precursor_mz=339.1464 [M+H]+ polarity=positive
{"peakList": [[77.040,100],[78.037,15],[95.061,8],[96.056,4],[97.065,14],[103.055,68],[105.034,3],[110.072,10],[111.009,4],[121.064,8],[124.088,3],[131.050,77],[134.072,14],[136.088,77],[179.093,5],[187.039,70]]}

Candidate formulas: C11H18N10OS (+1.6 ppm), C17H23ClN2O3 (-1.8 ppm), C18H18N4O3 (+3.6 ppm), C13H16F2N8O (-7.1 ppm), C17H23ClF4 (-9.8 ppm); 51 CHNOPSFCl formulas within 10 ppm
Formula: C18H18N4O3
Key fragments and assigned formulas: 187.039 C11H7O3+; 136.088 C7H10N3+; 134.072 C7H8N3+; 131.050 C9H7O+; 77.040 C6H5+
Diagnostic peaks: 77.040 = phenyl
Elucidated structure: Cc1nc2n(n1)CC(NC(=O)c1ccc(Oc3ccccc3)o1)CC2
Molecule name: N-{2-methyl-5H,6H,7H,8H-[1,2,4]triazolo[1,5-a]pyridin-6-yl}-5-phenoxyfuran-2-carboxamide
MS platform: Bruker timsTOF Pro 2
Energy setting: 60 eV
